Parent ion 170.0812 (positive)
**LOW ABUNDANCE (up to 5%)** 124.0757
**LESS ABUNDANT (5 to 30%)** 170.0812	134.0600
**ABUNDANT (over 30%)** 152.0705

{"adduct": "[M+H]+", "neutral_mass": "169.0739", "candidate_formulas": "C8H11NO3 (+0.2 ppm), C6H13F2NS (+1.5 ppm)", "formula": "C8H11NO3", "precursor_ion": "C8H12NO3+", "neutral_losses": "H2O (water) to 152.0705, H4O2 (two waters) to 134.0600", "np_class": "Alkaloids; Nicotinic acid alkaloids; Pyridine alkaloids", "smiles": "Cc1ncc(CO)c(CO)c1O", "name": "pyridoxine", "reported_from": "Homo sapiens, Escherichia coli", "instrument": "Orbitrap ID-X", "collision_energy": "20% (normalized)"}
